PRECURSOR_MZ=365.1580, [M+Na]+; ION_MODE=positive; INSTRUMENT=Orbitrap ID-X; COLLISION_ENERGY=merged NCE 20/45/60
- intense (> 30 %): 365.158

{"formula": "C18H22N4O3", "precursor_ion": "C18H22N4NaO3+"}
